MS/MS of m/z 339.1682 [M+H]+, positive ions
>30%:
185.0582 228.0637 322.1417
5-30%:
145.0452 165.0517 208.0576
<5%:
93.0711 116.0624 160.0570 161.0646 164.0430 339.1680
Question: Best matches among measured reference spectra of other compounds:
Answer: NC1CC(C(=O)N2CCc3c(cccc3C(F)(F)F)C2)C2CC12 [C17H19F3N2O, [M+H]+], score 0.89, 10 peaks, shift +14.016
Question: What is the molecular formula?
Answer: C18H21F3N2O
Question: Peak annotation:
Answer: 322.1417 C18H19F3NO+; 228.0637 C11H9F3NO+; 185.0582 C10H8F3+
Question: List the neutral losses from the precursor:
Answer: H3N (ammonia) to 322.1417
Question: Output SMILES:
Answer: NC1CC2CC(C(=O)N3CCc4c(cccc4C(F)(F)F)C3)CC12
Question: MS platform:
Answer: Bruker timsTOF Pro 2
Question: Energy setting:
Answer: 20/40/60 eV combined
Question: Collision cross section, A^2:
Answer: 177.2
